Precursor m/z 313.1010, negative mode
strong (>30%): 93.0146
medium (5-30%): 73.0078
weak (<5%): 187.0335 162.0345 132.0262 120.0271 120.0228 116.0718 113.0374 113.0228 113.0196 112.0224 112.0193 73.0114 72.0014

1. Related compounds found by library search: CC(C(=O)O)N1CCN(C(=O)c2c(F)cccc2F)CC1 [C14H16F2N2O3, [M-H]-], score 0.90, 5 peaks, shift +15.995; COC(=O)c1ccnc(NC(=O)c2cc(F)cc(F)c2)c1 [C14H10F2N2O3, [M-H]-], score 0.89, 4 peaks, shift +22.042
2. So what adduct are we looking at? [M-H]-
3. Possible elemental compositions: C14H16F2N2O4 (+1.5 ppm), C8H19ClN6O5 (-7.2 ppm), C12H16ClFN6O (+7.8 ppm), C11H20F2N2O4S (-9.3 ppm); 53 CHNOPSFCl formulas within 10 ppm
4. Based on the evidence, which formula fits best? C14H16F2N2O4
5. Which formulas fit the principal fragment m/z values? 113.0196 C6H3F2-, 93.0146 C6H2F-, 73.0078 C6H-
6. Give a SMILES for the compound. CC(C)N(CC(=O)O)C(=O)CNC(=O)c1ccc(F)cc1F
7. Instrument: Bruker timsTOF Pro 2
8. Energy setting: 60 eV
9. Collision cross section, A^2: 169.1
